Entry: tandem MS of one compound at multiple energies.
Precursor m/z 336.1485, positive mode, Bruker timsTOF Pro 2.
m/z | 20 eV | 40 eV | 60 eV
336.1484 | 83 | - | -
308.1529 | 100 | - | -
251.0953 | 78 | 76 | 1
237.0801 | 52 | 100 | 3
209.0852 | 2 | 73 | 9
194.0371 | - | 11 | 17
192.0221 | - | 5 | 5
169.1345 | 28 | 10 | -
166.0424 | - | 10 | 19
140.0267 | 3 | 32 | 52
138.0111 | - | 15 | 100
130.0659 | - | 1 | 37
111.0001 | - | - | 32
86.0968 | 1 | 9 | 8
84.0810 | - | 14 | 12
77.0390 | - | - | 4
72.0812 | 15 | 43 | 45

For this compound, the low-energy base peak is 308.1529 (C16H23ClN3O+) and the high-energy base peak is 138.0111 (C7H5ClN+).
What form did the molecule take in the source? [M+H]+. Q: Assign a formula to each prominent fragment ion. 308.1529 C16H23ClN3O+; 251.0953 C13H16ClN2O+; 237.0801 C12H14ClN2O+; 209.0852 C11H14ClN2+; 194.0371 C10H9ClNO+; 169.1345 C9H17N2O+; 166.0424 C9H9ClN+; 140.0267 C7H7ClN+. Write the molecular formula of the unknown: C17H22ClN3O2. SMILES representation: CCN1CCCN(C2CCN(c3ccccc3Cl)C2=O)CC1=O.
